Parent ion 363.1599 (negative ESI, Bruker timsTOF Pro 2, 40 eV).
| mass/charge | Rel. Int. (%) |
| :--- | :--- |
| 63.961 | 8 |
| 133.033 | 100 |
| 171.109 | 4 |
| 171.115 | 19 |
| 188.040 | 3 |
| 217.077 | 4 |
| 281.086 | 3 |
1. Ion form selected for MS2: [M+HCOO]-
2. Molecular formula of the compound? C14H26N2O4S
3. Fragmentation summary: 171.115 C8H15N2O2-; 133.033 C5H9O2S-; 63.961 O2S-
4. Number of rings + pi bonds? 3
5. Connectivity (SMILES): O=C(NCC1CCCCS1(=O)=O)N1CCCCC1CCO
6. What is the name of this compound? N-[(1,1-dioxo-1lambda6-thian-2-yl)methyl]-2-(2-hydroxyethyl)piperidine-1-carboxamide
